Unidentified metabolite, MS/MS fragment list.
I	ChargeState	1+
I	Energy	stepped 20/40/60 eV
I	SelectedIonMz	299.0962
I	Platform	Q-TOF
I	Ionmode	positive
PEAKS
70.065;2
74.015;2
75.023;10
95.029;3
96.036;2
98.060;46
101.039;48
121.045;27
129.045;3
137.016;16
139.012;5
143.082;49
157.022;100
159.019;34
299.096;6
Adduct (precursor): [M+H]+. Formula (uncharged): C14H16ClFN2O2. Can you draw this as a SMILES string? CC(NC(=O)C1CCCC(=O)N1)c1ccc(F)cc1Cl.
